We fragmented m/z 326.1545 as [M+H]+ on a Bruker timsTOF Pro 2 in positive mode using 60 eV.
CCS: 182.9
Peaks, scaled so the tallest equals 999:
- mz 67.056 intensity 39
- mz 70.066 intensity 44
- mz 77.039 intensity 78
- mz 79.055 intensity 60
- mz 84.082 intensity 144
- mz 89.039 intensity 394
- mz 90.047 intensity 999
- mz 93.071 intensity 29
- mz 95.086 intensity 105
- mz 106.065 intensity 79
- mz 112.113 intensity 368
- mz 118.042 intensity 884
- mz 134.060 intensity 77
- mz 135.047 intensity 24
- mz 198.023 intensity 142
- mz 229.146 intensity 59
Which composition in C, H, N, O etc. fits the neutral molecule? C15H23N3O3S
SMILES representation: CC(N)C1CCCCN1C(=O)c1cccc(CS(N)(=O)=O)c1
